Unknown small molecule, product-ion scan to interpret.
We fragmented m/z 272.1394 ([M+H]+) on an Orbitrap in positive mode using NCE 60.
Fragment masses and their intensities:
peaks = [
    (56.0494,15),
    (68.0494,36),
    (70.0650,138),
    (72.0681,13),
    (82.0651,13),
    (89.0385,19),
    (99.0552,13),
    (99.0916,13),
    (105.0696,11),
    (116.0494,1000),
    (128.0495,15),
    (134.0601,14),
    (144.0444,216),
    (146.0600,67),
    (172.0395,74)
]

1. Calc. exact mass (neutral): 271.1321
2. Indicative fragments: 70.0650 = pyrrolinium (proline/pyrrolidine immonium)
3. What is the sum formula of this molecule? C15H17N3O2
4. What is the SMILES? CN(C(=O)c1cc(=O)[nH]c2ccccc12)C1CCNC1
